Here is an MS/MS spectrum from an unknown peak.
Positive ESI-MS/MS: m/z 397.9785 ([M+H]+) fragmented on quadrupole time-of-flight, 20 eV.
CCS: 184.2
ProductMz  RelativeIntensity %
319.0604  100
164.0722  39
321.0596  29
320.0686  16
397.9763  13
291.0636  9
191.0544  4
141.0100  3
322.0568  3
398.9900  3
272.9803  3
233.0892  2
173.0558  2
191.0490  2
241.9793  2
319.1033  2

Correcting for [M+H]+, the parent compound comes out at 397.9785 - 1.0073 = 396.9712 Da.
Elemental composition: C16H13BrClNO4, -1.1 ppm, RDBE 10.
Which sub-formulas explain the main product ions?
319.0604 C16H14ClNO4+, loss of a bromine radical (Br)
291.0636 C15H14ClNO3+, loss of CBrO
164.0722 C9H10NO2+, loss of C7H4BrClO2
141.0100 C7H6ClO+, loss of C9H8BrNO3
Substructures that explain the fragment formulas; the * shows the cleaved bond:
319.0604 *c1cc2c(cc1NC(=O)COc1ccc(Cl)cc1)OCCO2
141.0100 *COc1ccc(Cl)cc1
Match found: C16H13BrClNO4 / C1COc2cc(Br)c(NC(=O)COc3ccc(Cl)cc3)cc2O1
